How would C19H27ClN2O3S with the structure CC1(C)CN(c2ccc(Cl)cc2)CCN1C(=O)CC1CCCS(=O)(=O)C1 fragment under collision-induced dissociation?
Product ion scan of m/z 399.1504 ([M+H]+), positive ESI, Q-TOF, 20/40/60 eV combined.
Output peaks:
strong (>30%): 218.0848 [C9H16NO3S+] 399.1506 [C19H28ClN2O3S+] 174.0587 [C7H12NO2S+]
medium (5-30%): 182.0733 [C10H13ClN+] 147.0477 [C6H11O2S+] 175.0468 225.1158 [C12H18ClN2+]
weak (<5%): 110.0606 [C6H8NO+] 138.0918 [C8H12NO+] 81.0704 [C6H9+] 140.0266 [C7H7ClN+] 124.0760 [C7H10NO+] 152.1077 [C9H14NO+] 153.1151 [C9H15NO+]
Ion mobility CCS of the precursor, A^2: 189.5
